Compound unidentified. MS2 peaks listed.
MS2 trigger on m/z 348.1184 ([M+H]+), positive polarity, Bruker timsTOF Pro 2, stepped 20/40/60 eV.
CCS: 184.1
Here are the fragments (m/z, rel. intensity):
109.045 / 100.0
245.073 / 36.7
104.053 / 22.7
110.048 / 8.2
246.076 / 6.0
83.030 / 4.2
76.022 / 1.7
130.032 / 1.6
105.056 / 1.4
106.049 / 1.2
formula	C17H18FN3O2S
smiles	O=C(Nc1cccn(Cc2ccc(F)cc2)c1=O)N1CCSCC1
